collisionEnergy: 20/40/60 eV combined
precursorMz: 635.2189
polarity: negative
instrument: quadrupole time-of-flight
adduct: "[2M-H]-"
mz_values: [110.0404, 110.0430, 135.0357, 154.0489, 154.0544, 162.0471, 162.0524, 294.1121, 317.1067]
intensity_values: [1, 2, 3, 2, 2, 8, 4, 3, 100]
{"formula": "C15H15FN4O3", "fragments": "162.0471 C8H5FN3-", "smiles": "O=C(NC1CCC(C(=O)O)C1)c1cnn(-c2ccc(F)cc2)n1"}
